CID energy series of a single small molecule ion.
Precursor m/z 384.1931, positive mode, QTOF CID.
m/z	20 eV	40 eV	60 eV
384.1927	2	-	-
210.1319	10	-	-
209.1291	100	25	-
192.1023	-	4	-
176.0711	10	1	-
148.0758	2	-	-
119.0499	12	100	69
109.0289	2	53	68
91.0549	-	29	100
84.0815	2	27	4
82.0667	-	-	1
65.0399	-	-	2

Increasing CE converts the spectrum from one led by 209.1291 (C11H17N2O2+) to one led by 91.0549 (C7H7+).
ADDUCT: [M+H]+
FORMULA: C21H25N3O4
SMILES: Cc1ccccc1C(=O)NCC(=O)N1CCC(NC(=O)c2ccoc2C)CC1
NAME: 2-methyl-N-(1-{2-[(2-methylphenyl)formamido]acetyl}piperidin-4-yl)furan-3-carboxamide
